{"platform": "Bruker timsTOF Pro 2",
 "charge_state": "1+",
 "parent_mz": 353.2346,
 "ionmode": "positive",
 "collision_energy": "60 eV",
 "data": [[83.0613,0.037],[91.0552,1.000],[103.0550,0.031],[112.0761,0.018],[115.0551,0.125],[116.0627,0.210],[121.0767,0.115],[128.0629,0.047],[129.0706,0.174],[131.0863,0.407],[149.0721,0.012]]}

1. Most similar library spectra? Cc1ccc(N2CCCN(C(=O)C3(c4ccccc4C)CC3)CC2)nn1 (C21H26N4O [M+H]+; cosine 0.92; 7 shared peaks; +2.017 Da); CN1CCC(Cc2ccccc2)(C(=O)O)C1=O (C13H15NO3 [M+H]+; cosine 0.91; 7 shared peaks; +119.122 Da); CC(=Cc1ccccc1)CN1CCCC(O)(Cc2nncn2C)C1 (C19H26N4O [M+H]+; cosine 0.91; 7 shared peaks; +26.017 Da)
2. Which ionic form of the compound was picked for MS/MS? [M+H]+
3. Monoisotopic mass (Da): 352.2263
4. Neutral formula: C21H28N4O
5. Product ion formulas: 131.0863 C10H11+; 116.0627 C9H8+; 91.0552 C7H7+
6. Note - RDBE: 10
7. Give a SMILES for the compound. CCN1C(=O)CC(CNCC(C)=Cc2ccccc2)C1c1nccn1C
